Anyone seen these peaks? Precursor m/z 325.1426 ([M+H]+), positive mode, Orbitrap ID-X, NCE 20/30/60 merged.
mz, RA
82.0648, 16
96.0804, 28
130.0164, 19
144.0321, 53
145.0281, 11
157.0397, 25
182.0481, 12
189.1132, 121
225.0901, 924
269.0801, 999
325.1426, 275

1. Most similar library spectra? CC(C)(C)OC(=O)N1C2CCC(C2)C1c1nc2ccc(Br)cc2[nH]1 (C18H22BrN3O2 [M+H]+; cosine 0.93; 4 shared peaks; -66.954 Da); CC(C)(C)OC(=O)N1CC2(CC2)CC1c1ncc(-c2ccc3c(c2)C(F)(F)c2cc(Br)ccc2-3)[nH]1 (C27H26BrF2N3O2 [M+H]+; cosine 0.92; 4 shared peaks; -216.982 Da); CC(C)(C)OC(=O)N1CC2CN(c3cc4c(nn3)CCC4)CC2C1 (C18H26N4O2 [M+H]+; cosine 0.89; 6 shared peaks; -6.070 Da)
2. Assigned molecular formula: C15H21ClN4O2
3. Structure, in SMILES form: CC(C)(C)OC(=O)N1C2CCC1CN(c1ccnc(Cl)n1)C2
